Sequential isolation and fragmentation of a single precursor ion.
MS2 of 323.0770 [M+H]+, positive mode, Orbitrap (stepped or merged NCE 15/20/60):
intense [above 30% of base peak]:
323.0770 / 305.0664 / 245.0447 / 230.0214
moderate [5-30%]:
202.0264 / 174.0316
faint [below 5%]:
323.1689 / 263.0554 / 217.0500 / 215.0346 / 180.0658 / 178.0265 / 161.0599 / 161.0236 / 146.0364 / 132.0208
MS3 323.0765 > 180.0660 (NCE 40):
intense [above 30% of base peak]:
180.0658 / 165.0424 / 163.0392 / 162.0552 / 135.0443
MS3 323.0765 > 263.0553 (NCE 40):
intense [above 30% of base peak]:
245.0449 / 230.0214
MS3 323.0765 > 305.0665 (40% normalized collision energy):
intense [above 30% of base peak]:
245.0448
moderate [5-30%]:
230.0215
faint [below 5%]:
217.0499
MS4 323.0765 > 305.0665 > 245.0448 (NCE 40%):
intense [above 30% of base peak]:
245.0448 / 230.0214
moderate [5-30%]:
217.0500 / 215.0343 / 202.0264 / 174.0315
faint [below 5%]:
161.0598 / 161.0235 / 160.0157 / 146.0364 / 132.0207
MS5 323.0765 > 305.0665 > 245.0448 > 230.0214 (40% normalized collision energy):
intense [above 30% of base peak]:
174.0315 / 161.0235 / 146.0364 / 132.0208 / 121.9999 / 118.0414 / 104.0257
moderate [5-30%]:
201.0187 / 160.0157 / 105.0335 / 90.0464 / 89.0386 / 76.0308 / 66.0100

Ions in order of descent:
C15H15O8+ -(C2H4O2)-> C13H11O6+
C15H15O8+ -(H2O)-> C15H13O7+ -(C2H4O2)-> C13H9O5+ -(CH3)-> C12H6O5+
Q: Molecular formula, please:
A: C15H14O8
Q: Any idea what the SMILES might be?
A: COC(=O)c1c(O)c(O)cc2oc3c(c(=O)c12)COC(C)(O)C3
